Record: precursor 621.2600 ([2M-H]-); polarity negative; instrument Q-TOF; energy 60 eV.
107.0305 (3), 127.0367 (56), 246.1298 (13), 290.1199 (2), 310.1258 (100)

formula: C16H19F2NO3
fragments: 310.1258 C16H18F2NO3-; 246.1298 C15H17FNO-; 127.0367 C7H5F2-
rdbe: 7
smiles: Cc1ccc(C(=O)N2CCCC(CCC(=O)O)C2)c(F)c1F
